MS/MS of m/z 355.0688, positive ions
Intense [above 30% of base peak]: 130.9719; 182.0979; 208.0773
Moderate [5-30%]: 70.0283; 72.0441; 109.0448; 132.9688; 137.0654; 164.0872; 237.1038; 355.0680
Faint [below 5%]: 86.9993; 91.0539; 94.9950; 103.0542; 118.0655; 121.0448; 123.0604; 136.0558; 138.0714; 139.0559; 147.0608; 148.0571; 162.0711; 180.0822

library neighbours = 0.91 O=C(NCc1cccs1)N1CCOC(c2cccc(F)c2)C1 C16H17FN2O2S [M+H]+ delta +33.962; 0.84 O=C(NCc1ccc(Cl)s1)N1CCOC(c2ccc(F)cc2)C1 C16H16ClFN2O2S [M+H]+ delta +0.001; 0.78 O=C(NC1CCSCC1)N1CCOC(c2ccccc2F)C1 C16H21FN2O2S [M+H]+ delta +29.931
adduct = [M+H]+
formula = C16H16ClFN2O2S
groups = urea; benzene ring; morpholine; thiophene; aryl fluoride; aryl chloride
smiles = O=C(NCc1ccc(Cl)s1)N1CCOC(c2ccccc2F)C1
instrument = Bruker timsTOF Pro 2
collision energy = 20/40/60 eV combined
ccs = 180.4
